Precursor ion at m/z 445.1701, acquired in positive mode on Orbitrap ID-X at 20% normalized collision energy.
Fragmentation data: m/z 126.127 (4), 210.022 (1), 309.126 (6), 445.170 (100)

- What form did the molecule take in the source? [M+H]+
- Monoisotopic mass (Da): 444.1631
- What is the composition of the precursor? C22H26FN4O3S+
- Formula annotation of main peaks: 126.127 C8H16N+
- Suggest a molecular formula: C22H25FN4O3S
- What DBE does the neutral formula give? 12
- Substructure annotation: tertiary amine, sulfonamide, benzene ring, piperidine, aryl fluoride
- Candidate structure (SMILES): CC1CCCCN1CCNS(=O)(=O)c1ccccc1-c1nc(-c2ccc(F)cc2)no1
- Known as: 2-[3-(4-FLUOROPHENYL)-1,2,4-OXADIAZOL-5-YL]-N-[2-(2-METHYLPIPERIDIN-1-YL)ETHYL]BENZENE-1-SULFONAMIDE
